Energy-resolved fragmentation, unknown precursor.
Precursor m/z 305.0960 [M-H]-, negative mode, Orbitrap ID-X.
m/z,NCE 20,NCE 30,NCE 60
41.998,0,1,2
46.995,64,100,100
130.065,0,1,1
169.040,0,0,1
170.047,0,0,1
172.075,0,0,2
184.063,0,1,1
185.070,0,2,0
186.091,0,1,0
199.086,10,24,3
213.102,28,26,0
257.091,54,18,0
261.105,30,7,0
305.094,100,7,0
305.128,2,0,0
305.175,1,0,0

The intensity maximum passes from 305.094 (C15H17N2O3S-) at low energy to 46.995 (CH3S-) at high energy.
What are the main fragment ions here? 261.105 C14H17N2OS-; 257.091 C14H13N2O3-; 213.102 C13H13N2O-; 199.086 C12H11N2O-; 46.995 CH3S-. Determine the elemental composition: C15H18N2O3S. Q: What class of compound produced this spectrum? Organic acids and derivatives > Carboxylic acids and derivatives. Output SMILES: C(=O)(NC(CCSC)C(=O)O)c1ccc2ccn(C)c2c1. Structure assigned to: EiM08-36790.
